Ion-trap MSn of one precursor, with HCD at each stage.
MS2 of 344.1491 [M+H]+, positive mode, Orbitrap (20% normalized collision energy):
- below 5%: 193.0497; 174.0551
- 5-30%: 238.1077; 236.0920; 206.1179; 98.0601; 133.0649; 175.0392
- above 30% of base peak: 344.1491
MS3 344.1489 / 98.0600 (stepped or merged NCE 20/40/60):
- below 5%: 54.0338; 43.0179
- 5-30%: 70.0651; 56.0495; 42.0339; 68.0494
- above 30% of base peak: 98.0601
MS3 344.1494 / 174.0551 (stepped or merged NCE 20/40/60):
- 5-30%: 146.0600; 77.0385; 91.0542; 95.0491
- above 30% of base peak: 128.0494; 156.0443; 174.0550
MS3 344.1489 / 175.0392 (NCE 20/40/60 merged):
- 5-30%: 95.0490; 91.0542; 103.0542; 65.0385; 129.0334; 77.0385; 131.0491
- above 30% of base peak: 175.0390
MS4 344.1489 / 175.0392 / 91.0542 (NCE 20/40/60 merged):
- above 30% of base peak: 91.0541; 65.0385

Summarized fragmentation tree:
C19H22NO5+, minus C14H14O4 gives C5H8NO+
C19H22NO5+, minus C9H14O3 gives C10H8NO2+
C19H22NO5+, minus C9H15NO2 gives C10H7O3+, minus C3O3 gives C7H7+
Q: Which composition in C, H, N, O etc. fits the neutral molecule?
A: C19H21NO5
Q: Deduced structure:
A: O=C(O)c1ccc(OCC(O)CN2CCOc3ccccc3C2)cc1
